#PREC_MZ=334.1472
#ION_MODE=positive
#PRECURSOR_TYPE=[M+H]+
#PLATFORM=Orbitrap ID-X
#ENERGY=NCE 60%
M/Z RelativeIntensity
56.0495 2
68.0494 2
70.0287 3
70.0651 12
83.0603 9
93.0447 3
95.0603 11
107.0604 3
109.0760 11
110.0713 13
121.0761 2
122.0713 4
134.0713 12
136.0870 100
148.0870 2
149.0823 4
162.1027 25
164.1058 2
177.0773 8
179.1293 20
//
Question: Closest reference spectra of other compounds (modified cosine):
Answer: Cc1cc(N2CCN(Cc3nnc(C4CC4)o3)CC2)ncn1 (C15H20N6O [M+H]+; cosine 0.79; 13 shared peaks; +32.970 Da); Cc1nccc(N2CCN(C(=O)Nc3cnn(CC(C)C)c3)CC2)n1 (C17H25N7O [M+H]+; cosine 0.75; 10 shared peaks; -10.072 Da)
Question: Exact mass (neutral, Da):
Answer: 333.1401
Question: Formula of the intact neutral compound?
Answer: C16H17F2N5O
Question: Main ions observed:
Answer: 179.1293 C9H15N4+, 162.1027 C9H12N3+, 136.0870 C7H10N3+, 134.0713 C7H8N3+, 110.0713 C5H8N3+, 95.0603 C5H7N2+, 83.0603 C4H7N2+, 70.0651 C4H8N+
Question: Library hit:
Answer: N-(3,5-difluorophenyl)-4-(6-methylpyridazin-3-yl)piperazine-1-carboxamide
Question: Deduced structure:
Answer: C1CN(C(=O)Nc2cc(F)cc(F)c2)CCN1c1ccc(C)nn1
